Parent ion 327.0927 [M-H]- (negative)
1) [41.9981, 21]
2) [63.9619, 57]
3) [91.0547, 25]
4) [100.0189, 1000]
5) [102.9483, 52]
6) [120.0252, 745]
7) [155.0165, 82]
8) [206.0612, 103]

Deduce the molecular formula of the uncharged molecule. C21H13FN2O
List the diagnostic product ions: 41.9981 = cyanate
Structural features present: amide, nitrile, benzene ring, aryl fluoride
Which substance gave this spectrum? 4-cyano-N-(9H-fluoren-2-yl)-2-fluorobenzamide
Molecular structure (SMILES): N#Cc1ccc(C(=O)Nc2ccc3c(c2)Cc2ccccc2-3)c(F)c1
Which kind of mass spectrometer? Orbitrap ID-X
Which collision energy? 60% (normalized)
